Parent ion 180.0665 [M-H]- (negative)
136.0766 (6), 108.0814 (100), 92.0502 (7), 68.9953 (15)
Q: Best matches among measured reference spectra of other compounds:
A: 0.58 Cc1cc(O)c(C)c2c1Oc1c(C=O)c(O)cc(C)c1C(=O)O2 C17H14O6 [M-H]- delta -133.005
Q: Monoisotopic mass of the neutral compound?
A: 181.0739
Q: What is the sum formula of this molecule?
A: C9H11NO3
Q: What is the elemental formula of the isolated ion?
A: C9H10NO3-
Q: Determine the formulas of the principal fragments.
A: 136.0766 C8H10NO-; 108.0814 C7H10N-; 92.0502 C6H6N-
Q: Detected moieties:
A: carboxylic acid; pyridine
Q: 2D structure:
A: CC(C)c1cc(C(=O)O)cc(=O)[nH]1
Q: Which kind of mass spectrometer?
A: Orbitrap ID-X
Q: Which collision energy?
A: NCE 60%
